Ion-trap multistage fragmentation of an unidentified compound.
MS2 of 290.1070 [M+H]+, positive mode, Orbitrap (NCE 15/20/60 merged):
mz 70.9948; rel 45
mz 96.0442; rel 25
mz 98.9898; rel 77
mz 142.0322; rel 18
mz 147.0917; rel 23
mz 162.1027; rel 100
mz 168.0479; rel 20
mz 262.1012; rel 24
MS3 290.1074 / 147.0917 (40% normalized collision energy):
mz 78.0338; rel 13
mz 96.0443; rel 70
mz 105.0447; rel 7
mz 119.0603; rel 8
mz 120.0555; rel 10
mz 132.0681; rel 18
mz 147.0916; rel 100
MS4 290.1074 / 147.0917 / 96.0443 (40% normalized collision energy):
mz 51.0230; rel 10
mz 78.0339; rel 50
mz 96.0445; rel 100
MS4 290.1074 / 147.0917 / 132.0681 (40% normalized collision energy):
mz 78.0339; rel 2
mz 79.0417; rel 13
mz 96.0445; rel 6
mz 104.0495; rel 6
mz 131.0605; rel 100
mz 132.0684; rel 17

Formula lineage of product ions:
C13H16N5OS+, minus C4H5N3OS gives C9H11N2+, minus CH3 gives C8H8N2+
Top-ranked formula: C13H15N5OS. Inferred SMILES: Cc1nnsc1C(=O)N1CCN(c2ccccn2)CC1.
